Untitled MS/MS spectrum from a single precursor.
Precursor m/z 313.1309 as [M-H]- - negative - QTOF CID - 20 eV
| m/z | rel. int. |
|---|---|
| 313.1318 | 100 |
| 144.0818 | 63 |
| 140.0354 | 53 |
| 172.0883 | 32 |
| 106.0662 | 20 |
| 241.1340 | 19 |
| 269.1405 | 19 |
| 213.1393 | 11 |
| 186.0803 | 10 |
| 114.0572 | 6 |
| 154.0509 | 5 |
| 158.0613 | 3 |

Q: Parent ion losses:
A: CO2 (carbon dioxide) to 269.1405
Q: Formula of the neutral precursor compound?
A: C16H18N4O3
Q: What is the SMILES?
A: Cc1ccc(-n2nnc(C(=O)NC(C(=O)O)C3CC3)c2C)cc1
